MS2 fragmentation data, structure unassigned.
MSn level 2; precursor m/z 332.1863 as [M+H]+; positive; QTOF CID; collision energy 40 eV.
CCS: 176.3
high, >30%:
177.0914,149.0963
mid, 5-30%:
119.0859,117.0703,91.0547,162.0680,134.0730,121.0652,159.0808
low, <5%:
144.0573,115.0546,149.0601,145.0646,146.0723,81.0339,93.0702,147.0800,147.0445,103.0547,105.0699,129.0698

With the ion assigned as [M+H]+, the free molecule has mass 332.1863 - 1.0073 = 331.1790.
We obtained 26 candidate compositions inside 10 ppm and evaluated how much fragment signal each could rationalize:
C19H25NO4 +2.0 ppm, 98%
C12H22FN7O3 +6.7 ppm, 95%
C14H23F2N5O2 -8.9 ppm, 95%
C19H25NO4 was retained as the molecular formula: +2.0 ppm, RDBE 8, best fragment agreement.
Assigned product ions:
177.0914 C11H13O2+, loss of C8H13NO2
162.0680 C10H10O2+, loss of C9H16NO2
159.0808 C11H11O+, loss of C8H15NO3
149.0963 C10H13O+, loss of C9H13NO3
134.0730 C9H10O+, loss of C10H16NO3
121.0652 C8H9O+, loss of C11H17NO3
119.0859 C9H11+, loss of C10H15NO4
117.0703 C9H9+, loss of C10H17NO4
91.0547 C7H7+, loss of C12H19NO4; benzyl/tropylium
Substructures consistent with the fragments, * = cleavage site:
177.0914 *Cc1cc(OC)cc2c1OC(C)C2
162.0680 *c1cc(OC)cc2c1OC(C)C2
149.0963 *Cc1cc(*)cc2c1OC(C)C2
134.0730 *c1cc(*)c2c(c1)CC(C)O2
Note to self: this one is COCCN(Cc1ccco1)Cc1cc(OC)cc2c1OC(C)C2, C19H25NO4.
